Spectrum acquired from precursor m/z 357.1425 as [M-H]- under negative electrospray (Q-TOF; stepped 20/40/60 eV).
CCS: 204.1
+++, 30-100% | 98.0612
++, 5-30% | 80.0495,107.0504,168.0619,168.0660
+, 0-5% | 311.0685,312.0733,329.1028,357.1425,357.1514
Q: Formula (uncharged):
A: C17H21F3N2O3
Q: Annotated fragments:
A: 107.0504 C7H7O-, 98.0612 C5H8NO-, 80.0495 C5H6N-
Q: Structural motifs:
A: urea; benzene ring; morpholine; trifluoromethyl
Q: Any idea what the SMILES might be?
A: Cc1cccc2c1OCCC2NC(=O)N1CCOC(C(F)(F)F)C1C
